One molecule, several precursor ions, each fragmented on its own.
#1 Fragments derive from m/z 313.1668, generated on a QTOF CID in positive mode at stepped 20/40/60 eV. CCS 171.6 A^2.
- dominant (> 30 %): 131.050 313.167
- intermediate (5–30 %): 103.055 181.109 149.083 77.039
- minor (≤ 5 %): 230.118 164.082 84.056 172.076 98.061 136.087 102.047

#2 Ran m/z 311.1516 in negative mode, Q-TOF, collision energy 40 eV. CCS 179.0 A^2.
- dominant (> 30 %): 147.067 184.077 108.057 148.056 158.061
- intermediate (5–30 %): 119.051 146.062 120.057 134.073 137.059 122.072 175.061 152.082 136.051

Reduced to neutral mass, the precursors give 312.1595 from 313.1668 as [M+H]+; 312.1589 from 311.1516 as [M-H]-.
So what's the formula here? C17H20N4O2
Exercise: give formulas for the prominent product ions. from the [M-H]- precursor, 184.077 C12H10NO-, 158.061 C10H8NO-, 147.067 C7H7N4-, 119.051 C8H7O-, 108.057 C5H6N3-
Connectivity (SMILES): COC1CC(c2nc(C)n[nH]2)N(Cc2coc3ccccc23)C1
